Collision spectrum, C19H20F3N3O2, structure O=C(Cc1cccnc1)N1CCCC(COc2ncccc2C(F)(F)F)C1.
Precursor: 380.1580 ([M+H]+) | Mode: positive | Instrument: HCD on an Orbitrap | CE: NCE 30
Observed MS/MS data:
44.049 35 C2H6N+
98.096 942 C6H12N+
120.044 692 C7H6NO+
163.087 25 C9H11N2O+
217.134 999 C13H17N2O+
360.153 25 C19H20F2N3O2+
380.159 127 C19H21F3N3O2+
